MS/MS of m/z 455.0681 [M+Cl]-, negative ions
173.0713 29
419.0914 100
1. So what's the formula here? C22H17ClN4O3
2. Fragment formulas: 419.0914 C22H16ClN4O3-; 173.0713 C10H9N2O-
3. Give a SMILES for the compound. O=C(Cc1nn(C)c(=O)c2ccccc12)Nc1ccc(Oc2ccncc2)c(Cl)c1
4. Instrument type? Orbitrap ID-X
5. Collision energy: NCE 20
